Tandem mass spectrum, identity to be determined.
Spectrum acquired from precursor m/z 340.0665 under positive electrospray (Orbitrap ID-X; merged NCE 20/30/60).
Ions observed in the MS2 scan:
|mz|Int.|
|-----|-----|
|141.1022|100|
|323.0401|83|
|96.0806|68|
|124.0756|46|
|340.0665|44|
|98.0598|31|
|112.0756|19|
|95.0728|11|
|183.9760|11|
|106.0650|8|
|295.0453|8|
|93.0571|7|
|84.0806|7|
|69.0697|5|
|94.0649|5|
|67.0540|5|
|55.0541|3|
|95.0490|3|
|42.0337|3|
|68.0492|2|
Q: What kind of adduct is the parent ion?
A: [M+H]+
Q: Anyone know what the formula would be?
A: C14H18BrN3O2
Q: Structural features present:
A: amide; tertiary amine; benzene ring; piperidine; aryl bromide
Q: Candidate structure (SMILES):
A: NC(=O)C1CCN(CC(=O)Nc2ccc(Br)cc2)CC1
